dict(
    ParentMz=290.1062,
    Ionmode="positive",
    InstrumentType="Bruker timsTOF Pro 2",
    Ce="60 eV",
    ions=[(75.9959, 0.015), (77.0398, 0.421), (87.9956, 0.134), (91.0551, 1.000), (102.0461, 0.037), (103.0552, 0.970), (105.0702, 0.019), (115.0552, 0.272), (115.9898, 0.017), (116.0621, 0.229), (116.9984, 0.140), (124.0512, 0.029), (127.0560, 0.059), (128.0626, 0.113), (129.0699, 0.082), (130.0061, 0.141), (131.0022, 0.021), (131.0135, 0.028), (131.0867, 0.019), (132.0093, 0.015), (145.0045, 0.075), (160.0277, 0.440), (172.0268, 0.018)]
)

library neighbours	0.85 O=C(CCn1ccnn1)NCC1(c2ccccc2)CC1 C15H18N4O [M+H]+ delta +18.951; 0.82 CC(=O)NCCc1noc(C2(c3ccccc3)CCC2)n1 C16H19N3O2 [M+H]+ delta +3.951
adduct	[M+H]+
formula	C15H16ClN3O
diagnostic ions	77.0398 = phenyl
smiles	Cn1ncc(NCC2(c3ccccc3)CC2)c(Cl)c1=O
